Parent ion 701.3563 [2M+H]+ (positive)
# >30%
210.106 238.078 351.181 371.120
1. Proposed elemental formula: C19H27ClN2O2
2. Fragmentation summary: 210.106 C12H17ClN+
3. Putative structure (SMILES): O=C(NC1CCCOCC1)N(Cc1ccccc1Cl)C1CCCC1
4. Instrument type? Bruker timsTOF Pro 2
5. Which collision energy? 40 eV
6. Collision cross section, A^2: 252.0
